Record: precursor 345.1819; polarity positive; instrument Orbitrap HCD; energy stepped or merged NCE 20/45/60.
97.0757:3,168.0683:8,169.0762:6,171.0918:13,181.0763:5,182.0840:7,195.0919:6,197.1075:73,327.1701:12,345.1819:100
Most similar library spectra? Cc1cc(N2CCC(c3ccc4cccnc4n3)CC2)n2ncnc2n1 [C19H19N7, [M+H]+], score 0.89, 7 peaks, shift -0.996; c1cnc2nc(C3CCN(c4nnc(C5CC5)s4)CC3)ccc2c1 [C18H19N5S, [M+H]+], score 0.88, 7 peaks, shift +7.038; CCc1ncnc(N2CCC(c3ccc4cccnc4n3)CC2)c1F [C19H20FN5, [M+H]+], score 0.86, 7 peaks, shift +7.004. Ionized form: [M+H]+. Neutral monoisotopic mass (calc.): 344.1749. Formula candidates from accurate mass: C20H20N6 (-0.9 ppm), C10H29N6O3PS (-3.8 ppm), C17H21FN6O (-4.3 ppm), C16H28ClF3O2 (+4.7 ppm); 27 CHNOPSFCl formulas within 5 ppm. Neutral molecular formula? C20H20N6. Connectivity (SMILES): Cn1c(N2CCC(c3ccc4cccnc4n3)CC2)nc2cccnc21. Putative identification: 2-(1-{3-methyl-3H-imidazo[4,5-b]pyridin-2-yl}piperidin-4-yl)-1,8-naphthyridine.
